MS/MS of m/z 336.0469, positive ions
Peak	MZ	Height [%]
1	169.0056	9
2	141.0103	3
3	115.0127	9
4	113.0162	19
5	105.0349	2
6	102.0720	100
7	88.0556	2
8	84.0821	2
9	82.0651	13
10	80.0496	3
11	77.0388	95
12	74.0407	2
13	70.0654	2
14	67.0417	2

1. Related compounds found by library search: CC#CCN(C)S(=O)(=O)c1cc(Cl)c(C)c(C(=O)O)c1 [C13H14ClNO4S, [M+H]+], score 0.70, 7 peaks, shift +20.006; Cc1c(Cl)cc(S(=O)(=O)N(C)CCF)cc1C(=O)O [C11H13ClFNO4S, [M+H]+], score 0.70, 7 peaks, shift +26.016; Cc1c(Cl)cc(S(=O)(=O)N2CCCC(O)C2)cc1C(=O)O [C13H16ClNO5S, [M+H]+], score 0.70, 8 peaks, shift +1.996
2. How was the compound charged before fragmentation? [M+H]+
3. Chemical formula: C13H15ClFNO4S
4. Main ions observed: 169.0056 C8H6ClO2+, 141.0103 C7H6ClO+, 102.0720 C5H9FN+, 82.0651 C5H8N+, 77.0388 C6H5+
5. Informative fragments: 77.0388 = phenyl
6. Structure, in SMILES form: Cc1c(Cl)cc(S(=O)(=O)N2CCCC(F)C2)cc1C(=O)O
7. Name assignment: 3-chloro-5-[(3-fluoropiperidin-1-yl)sulfonyl]-2-methylbenzoic acid
8. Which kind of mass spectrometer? Bruker timsTOF Pro 2
9. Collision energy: 60 eV
10. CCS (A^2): 170.8
